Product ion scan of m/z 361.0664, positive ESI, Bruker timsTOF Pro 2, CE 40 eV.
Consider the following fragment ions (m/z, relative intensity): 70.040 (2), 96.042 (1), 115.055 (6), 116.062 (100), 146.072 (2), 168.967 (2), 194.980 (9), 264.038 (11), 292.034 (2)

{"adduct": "[M+H]+", "formula": "C16H17BrN4O", "groups": "amide, benzene ring, pyrrolidine, aryl bromide", "smiles": "C(=O)(N1CCC(n2cncn2)C1)C1(c2ccc(Br)cc2)CC1"}
